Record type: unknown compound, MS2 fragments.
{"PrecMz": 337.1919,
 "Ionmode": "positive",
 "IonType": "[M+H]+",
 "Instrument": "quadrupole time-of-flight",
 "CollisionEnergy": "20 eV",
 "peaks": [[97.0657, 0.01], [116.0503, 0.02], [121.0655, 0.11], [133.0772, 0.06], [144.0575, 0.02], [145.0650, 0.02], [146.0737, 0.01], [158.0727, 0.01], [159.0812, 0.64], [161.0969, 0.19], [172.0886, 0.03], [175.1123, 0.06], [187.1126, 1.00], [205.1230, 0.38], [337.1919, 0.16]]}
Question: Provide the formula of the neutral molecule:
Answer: C21H24N2O2
Question: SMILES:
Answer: O1CCC(CNCc2ccc(C#N)cc2)(c2ccc(OC)cc2)CC1
